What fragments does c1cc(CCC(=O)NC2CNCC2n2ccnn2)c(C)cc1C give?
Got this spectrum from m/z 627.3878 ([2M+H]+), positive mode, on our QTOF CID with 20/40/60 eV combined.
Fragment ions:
83.062(3)
85.077(4)
119.086(4)
126.104(6)
137.083(5)
154.109(20)
245.167(2)
314.198(100)
CCS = 238.8
